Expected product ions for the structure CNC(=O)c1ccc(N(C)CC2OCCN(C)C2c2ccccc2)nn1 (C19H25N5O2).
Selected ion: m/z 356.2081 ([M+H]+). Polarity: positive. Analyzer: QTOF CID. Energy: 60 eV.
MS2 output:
**>30%** 93.0451	148.0513	179.0934
**5-30%** 108.0561	115.0545	118.0653	120.0557	122.0718
CCS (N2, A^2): 187.4
